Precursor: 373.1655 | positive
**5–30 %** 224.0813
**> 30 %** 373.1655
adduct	[M+H]+
candidate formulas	C22H20N4O2 (-1.1 ppm), C15H20N10S (-2.9 ppm), C16H25ClN4O4 (+4.8 ppm); 43 CHNOPSFCl formulas within 5 ppm
formula	C22H20N4O2
fragments	224.0813 C13H10N3O+
smiles	Cc1cccc(NC(=O)Cn2c(=O)n(-c3ccccc3)c3ncccc32)c1C
instrument	Orbitrap ID-X
collision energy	20% (normalized)
